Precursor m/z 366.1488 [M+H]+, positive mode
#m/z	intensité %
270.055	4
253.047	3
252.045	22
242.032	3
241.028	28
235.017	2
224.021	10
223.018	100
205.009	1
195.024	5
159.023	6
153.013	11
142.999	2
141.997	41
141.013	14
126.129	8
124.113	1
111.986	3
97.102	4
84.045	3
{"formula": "C17H23N3O4S", "fragments": "270.055 C10H12N3O4S+; 252.045 C10H10N3O3S+; 153.013 C6H5N2OS+; 141.997 C5H4NO2S+; 141.013 C5H5N2OS+; 126.129 C8H16N+; 97.102 C7H13+; 84.045 C4H6NO+", "smiles": "O=C(O)c1csc(CNC(=O)C2CC(=O)N(C3CCCCCC3)C2)n1", "name": "2-{[(1-cycloheptyl-5-oxopyrrolidin-3-yl)formamido]methyl}-1,3-thiazole-4-carboxylic acid", "instrument": "Bruker timsTOF Pro 2", "collision_energy": "40 eV", "ccs": "181.9"}
